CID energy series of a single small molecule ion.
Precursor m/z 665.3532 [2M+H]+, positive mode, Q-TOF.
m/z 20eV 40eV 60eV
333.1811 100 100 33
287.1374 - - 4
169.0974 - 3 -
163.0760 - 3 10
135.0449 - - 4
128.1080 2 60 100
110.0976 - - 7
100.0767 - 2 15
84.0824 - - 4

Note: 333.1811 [C18H25N2O4+] is the top peak at low CE, replaced by 128.1080 [C7H14NO+] once the energy is high.
{"fragments": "333.1811 C18H25N2O4+; 128.1080 C7H14NO+; 100.0767 C5H10NO+", "formula": "C18H24N2O4", "smiles": "CCOC(=O)c1ccc(CNC(=O)N2CCOC3(CCC3)C2)cc1", "name": "ethyl 4-[({5-oxa-8-azaspiro[3.5]nonane-8-carbonyl}amino)methyl]benzoate"}
